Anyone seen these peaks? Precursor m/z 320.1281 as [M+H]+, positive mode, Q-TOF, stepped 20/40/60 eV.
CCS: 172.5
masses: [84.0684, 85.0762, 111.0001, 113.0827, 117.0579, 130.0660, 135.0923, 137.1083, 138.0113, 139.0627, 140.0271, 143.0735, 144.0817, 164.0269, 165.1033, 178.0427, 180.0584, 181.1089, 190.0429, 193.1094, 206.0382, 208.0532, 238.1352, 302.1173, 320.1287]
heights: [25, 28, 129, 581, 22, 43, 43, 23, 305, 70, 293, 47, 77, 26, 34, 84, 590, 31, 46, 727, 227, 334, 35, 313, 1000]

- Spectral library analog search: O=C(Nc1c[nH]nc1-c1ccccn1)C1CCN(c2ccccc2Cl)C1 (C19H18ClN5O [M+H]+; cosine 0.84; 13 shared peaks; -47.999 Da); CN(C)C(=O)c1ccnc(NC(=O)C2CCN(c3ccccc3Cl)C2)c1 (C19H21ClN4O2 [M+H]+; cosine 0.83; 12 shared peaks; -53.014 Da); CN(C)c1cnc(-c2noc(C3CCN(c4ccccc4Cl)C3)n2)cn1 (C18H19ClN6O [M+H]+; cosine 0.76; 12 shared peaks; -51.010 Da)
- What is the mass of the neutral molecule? 319.1200
- Molecular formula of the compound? C15H18ClN5O
- What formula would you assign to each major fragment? 302.1173 C15H17ClN5+; 208.0532 C11H11ClNO+; 180.0584 C10H11ClN+; 138.0113 C7H5ClN+; 113.0827 C4H9N4+
- Proposed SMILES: c1cccc(Cl)c1N1CCC(C(=O)Nc2nnn(C)c2C)C1
